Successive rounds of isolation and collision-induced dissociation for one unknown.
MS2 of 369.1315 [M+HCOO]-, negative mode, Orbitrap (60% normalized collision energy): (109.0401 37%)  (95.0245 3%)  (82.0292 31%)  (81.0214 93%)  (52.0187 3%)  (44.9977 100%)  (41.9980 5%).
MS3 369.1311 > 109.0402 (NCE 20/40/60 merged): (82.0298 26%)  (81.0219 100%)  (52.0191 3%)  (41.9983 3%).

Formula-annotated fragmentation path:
C17H17N6O4- -(C12H12N4O3)-> C5H5N2O-
Q: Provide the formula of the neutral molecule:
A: C16H16N6O2
Q: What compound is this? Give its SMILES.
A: c1(-c2cncc(CNC(=O)Cn3ncccc3=O)c2)ccnn1C
